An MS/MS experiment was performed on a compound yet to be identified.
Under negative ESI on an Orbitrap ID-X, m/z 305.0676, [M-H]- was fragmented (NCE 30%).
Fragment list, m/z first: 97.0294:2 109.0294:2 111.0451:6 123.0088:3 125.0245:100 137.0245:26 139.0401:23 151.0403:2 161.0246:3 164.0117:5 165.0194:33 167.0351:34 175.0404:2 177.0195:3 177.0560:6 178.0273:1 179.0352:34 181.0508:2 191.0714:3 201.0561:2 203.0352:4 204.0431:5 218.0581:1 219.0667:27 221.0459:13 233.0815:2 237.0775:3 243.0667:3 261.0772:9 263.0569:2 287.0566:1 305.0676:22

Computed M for [M-H]-: 305.0676 + 1.0073 = 306.0749
Q: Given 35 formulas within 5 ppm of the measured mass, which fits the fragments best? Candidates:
C12H15FO8 -0.7 ppm, 79%
C15H14O7 +3.0 ppm, 99%
C13H16F2O4S +3.7 ppm, 98%
C11H13F3N4OS -4.4 ppm, 82%
C11H18F4OS2 +4.4 ppm, 87%
Highest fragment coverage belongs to C15H14O7, which deviates by +3.0 ppm and has RDBE 9.
Explained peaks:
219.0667 C12H11O4-, loss of C3H2O3
179.0352 C9H7O4-, loss of C6H6O3
167.0351 C8H7O4-, loss of C7H6O3
165.0194 C8H5O4-, loss of C7H8O3
125.0245 C6H5O3-, loss of C9H8O4
Biosynthetic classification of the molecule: Shikimates and Phenylpropanoids / Flavonoids
Result: (+)-Gallocatechin | C15H14O7 | Oc1cc(O)c2c(c1)OC(c1cc(O)c(O)c(O)c1)C(O)C2
